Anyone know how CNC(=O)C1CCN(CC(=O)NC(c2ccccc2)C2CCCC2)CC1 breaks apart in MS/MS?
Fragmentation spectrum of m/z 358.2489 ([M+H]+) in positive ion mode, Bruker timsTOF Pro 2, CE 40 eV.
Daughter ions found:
s 30-100%:
91.055 [C7H7+]; 155.118 [C8H15N2O+]
m 5-30%:
81.071 [C6H9+]; 96.082 [C6H10N+]; 112.077 [C6H10NO+]; 117.071 [C9H9+]; 124.076 [C7H10NO+]; 126.092 [C7H12NO+]; 159.118 [C12H15+]; 169.098 [C8H13N2O2+]
w 0-5%:
200.140 [C9H18N3O2+]
